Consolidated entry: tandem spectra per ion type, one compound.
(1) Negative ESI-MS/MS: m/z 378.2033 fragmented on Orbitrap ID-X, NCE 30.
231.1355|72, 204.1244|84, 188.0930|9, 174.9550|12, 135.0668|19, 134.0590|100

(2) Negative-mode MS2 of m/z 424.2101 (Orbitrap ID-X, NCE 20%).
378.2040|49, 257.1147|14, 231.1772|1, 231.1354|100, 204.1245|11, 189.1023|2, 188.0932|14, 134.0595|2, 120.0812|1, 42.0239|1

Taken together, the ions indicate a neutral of 379.2106 from 378.2033 as [M-H]-; 379.2119 from 424.2101 as [M+HCOO]-.
FORMULA: C20H25N7O
FRAGMENTS: from the [M+HCOO]- precursor, 378.2040 C20H24N7O-, 257.1147 C12H13N6O-, 231.1354 C11H15N6-, 204.1245 C10H14N5-
SMILES: n1cc(N2CCN(C(=O)Nc3ccc(CC)cc3)CC2)cc2nnc(CC)n12
NAME: 4-{3-ETHYL-[1,2,4]TRIAZOLO[4,3-B]PYRIDAZIN-7-YL}-N-(4-ETHYLPHENYL)PIPERAZINE-1-CARBOXAMIDE
